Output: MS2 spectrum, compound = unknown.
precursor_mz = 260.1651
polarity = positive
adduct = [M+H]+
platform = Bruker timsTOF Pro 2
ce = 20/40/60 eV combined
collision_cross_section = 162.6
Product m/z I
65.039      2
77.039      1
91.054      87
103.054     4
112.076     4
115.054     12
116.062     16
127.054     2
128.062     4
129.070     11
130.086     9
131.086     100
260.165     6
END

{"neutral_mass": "259.1572", "precursor_ion": "C16H22NO2+", "fragments": "131.086 C10H11+; 116.062 C9H8+; 91.054 C7H7+", "diagnostic_ions": "91.054 = benzyl/tropylium", "formula": "C16H21NO2", "rdbe": "7", "groups": "carboxylic acid, tertiary amine, benzene ring", "smiles": "CN(CC1CC1c1ccccc1)C1CC(C(=O)O)C1"}
